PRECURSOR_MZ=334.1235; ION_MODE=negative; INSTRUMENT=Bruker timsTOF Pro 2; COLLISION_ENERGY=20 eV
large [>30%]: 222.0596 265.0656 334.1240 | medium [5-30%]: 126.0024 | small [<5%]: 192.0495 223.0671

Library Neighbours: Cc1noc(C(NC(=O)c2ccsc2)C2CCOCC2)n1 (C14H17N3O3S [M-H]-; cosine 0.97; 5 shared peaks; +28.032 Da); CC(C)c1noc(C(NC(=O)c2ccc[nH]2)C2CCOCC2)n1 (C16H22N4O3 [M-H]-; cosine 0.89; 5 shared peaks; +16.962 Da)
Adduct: [M-H]-
Neutral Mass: 335.1304
Formula: C16H21N3O3S
Smiles: CC(C)c1noc(C(NC(=O)c2ccsc2)C2CCOCC2)n1
